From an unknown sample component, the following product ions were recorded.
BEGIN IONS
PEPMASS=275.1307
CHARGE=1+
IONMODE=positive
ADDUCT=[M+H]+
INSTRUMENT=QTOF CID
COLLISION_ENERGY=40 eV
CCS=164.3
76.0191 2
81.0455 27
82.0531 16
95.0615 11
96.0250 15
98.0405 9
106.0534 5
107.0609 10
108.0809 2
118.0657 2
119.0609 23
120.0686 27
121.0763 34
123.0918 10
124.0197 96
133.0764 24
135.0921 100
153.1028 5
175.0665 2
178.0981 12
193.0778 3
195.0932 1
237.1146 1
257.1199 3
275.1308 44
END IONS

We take [M+H]+, so the intact neutral weighs 275.1307 - 1.0073 = 274.1234 Da.
Elemental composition C14H15FN4O (+1.6 ppm, RDBE 9), picked from 21 formulas within 10 ppm.
My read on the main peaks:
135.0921 C8H11N2+, loss of C6H5FN2O
133.0764 C8H9N2+, loss of C6H7FN2O
124.0197 C6H3FNO+, loss of C8H13N3
121.0763 C7H9N2+, loss of C7H7FN2O
120.0686 C7H8N2+, loss of C7H8FN2O
119.0609 C7H7N2+, loss of C7H9FN2O
82.0531 C4H6N2+, loss of C10H10FN2O
Answer: C14H15FN4O, O=C(NCC1CCc2nccn2C1)c1ccncc1F
